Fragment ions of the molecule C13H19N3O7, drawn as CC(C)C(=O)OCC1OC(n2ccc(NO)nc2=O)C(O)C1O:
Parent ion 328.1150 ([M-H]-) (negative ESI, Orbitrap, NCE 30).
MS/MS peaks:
strong (>30%): 126.030 [C4H4N3O2-] 168.041 [C6H6N3O3-]
medium (5-30%): 41.014 41.998 [CNO-] 67.030 [C3H3N2-] 87.045 [C4H7O2-] 108.032 [C5H4N2O-] 125.035 [C5H5N2O2-]
